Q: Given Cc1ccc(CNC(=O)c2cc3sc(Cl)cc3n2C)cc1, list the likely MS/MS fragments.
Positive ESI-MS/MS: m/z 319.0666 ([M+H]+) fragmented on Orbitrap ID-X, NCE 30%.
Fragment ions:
Intense (above 30% of base peak): [105.0695 [C8H9+] 197.9773 [C8H5ClNOS+]]
Moderate (5-30%): [171.9980 [C7H7ClNS+] 180.9839]
Faint (below 5%): [162.9734]
